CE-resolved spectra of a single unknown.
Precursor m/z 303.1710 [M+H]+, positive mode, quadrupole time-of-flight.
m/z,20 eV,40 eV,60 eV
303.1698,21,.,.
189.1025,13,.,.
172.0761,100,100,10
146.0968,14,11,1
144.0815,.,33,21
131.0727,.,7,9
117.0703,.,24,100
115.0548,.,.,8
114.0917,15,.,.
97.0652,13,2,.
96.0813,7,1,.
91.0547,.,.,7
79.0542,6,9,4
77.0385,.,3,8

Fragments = 189.1025 C11H13N2O+, 172.0761 C11H10NO+, 146.0968 C10H12N+, 144.0815 C10H10N+, 114.0917 C6H12NO+, 97.0652 C6H9O+
Formula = C17H22N2O3
Smiles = Cc1ccc2[nH]c(C(=O)NC3CC(CO)(CO)C3)cc2c1C
